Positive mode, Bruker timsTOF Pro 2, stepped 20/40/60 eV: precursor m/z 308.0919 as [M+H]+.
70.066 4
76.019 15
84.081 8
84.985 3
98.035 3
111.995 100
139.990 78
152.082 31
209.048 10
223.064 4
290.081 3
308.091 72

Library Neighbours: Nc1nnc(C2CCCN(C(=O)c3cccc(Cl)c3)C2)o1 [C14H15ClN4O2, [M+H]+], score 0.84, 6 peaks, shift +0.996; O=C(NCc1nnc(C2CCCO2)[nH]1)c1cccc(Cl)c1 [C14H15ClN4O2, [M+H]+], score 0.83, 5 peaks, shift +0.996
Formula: C13H14ClN5O2
Smiles: O=C(c1cncc(Cl)c1)N1CCCCC1c1nc(=O)[nH][nH]1
